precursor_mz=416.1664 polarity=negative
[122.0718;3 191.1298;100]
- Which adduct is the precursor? [M-H]-
- Monoisotopic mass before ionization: 417.1732
- Formula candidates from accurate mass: C12H28ClN7O7 (-0.5 ppm), C21H25ClFN5O (+1.2 ppm), C14H27F3N5O4P (-3.8 ppm), C25H19N7 (+8.3 ppm); 125 CHNOPSFCl formulas within 10 ppm
- What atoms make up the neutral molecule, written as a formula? C21H25ClFN5O
- Which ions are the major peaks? 191.1298 C10H15N4-
- Elucidated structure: O=C(NCC1(c2ccc(F)cc2Cl)CC1)N1CCCC(c2n[nH]c(C3CC3)n2)C1
- Which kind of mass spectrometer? Bruker timsTOF Pro 2
- Which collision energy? 40 eV
- Collision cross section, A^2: 193.2
